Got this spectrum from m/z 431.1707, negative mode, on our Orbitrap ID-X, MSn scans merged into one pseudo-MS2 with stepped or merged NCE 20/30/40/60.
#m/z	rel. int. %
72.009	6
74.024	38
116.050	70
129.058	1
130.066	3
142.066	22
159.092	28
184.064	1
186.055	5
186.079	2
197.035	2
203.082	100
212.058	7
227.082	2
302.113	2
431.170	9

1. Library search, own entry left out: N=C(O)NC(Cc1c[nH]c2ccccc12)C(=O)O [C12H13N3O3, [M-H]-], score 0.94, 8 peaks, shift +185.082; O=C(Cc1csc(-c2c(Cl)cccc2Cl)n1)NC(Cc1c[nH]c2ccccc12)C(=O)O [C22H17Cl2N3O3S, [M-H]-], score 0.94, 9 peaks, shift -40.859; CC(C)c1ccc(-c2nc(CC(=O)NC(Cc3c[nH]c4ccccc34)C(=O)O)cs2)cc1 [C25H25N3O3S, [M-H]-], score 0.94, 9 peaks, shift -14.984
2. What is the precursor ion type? [M-H]-
3. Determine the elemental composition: C24H24N4O4
4. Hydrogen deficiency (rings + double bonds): 15
5. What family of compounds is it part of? Carboxylic acids and derivatives
6. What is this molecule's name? (2S)-3-(1H-Indol-3-YL)-2-((2-(3-(4-methoxyphenyl)-5-methyl-1H-pyrazol-4-YL)acetyl)amino)propanoic acid
7. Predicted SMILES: COc1ccc(-c2n[nH]c(C)c2CC(=O)NC(Cc2c[nH]c3ccccc23)C(=O)O)cc1
